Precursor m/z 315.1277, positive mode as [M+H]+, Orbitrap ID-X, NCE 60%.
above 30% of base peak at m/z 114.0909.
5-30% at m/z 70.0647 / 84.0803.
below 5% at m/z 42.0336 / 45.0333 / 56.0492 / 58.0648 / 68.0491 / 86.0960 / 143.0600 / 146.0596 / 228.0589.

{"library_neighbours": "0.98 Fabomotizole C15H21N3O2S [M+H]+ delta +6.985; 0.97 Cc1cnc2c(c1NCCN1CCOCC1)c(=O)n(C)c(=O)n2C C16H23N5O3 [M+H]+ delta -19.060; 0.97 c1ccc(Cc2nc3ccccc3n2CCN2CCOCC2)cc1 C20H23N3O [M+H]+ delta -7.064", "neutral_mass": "314.1201", "formula": "C16H18N4OS", "precursor_ion": "C16H19N4OS+", "rdbe": "10", "smiles": "C1CN(CCSc2nnc3ccc4ccccc4n23)CCO1", "name": "2-(4-morpholinyl)ethyl [1,2,4]triazolo[4,3-a]quinolin-1-yl sulfide"}
